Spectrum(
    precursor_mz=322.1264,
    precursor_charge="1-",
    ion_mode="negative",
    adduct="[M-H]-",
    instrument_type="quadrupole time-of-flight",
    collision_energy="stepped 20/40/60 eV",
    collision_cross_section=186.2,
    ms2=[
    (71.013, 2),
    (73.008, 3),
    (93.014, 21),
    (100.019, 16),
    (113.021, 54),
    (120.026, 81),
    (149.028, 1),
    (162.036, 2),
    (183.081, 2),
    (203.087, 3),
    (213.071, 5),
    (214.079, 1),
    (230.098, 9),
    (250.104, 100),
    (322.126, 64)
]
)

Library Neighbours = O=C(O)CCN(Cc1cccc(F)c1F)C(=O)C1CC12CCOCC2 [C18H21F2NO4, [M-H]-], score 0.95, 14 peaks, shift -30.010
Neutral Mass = 323.1333
Formula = C17H19F2NO3
Rdbe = 8
Smiles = O=C(O)CCN(Cc1cccc(F)c1F)C(=O)C1C2CCCC21
